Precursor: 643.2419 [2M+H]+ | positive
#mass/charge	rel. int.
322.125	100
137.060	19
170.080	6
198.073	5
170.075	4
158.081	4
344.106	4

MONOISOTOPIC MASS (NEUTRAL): 321.1176. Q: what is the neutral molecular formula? C17H17F2NO3. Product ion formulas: 322.125 C17H18F2NO3+; 137.060 C8H9O2+. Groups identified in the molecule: amide, methoxy, benzene ring, aryl fluoride. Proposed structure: COc1ccccc1OCC(=O)NCCc1cc(F)cc(F)c1. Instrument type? Bruker timsTOF Pro 2. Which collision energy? 40 eV. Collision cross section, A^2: 238.4.
